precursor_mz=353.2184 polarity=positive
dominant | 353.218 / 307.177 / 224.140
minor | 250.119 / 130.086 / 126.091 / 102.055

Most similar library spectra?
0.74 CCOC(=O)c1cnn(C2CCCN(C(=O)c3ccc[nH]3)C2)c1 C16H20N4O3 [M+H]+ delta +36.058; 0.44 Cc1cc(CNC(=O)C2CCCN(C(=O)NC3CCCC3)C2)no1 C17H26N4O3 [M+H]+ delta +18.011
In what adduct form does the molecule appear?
[M+H]+
Identify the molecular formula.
C17H28N4O4
Interpreted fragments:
307.177 C15H23N4O3+, 250.119 C12H16N3O3+, 224.140 C11H18N3O2+, 102.055 C4H8NO2+
Neutral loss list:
C2H6O (ethanol) to 307.177
What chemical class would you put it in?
Organoheterocyclic compounds / Pyrrolidines
Molecular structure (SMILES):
CCOCCCNC(=O)N1CC(c2nc(C)no2)C2(CCOCC2)C1
Instrument:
Orbitrap ID-X
Collision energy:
NCE 20
